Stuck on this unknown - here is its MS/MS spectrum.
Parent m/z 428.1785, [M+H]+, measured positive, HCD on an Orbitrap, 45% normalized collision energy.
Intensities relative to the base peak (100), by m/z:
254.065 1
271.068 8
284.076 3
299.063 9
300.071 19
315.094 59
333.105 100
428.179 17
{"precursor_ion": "C23H24F2N3O3+", "formula": "C23H23F2N3O3", "smiles": "N1(C(=O)c2cc(Nc3ccc(F)c(F)c3)c3cc(OC)c(OC)cc3n2)CCCCC1", "name": "N-(3,4-DIFLUOROPHENYL)-6,7-DIMETHOXY-2-(PIPERIDINE-1-CARBONYL)QUINOLIN-4-AMINE"}
